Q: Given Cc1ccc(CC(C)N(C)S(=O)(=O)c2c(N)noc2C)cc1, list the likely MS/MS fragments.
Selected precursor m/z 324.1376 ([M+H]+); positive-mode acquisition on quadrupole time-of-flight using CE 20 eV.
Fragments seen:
large, over 30%: 105.0705 [C8H9+], 133.1020 [C10H13+]. medium, 5 to 30%: 192.0444, 324.1381 [C15H22N3O3S+].
CCS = 165.8
